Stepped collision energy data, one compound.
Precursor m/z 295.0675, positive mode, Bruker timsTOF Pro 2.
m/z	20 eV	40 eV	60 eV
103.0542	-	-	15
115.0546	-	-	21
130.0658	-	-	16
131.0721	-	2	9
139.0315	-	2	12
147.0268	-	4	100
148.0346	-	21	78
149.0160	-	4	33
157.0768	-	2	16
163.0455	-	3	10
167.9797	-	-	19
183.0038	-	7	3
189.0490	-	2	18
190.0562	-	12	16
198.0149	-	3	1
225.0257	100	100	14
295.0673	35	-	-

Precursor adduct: [M+H]+. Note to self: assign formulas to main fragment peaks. 225.0257 C10H10ClN2S+; 190.0562 C10H10N2S+; 189.0490 C10H9N2S+. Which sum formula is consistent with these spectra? C14H15ClN2OS. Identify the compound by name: N-[4-(4-chlorophenyl)-5-methyl-1,3-thiazol-2-yl]-2-methylpropanamide. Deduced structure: Cc1sc(NC(=O)C(C)C)nc1-c1ccc(Cl)cc1.
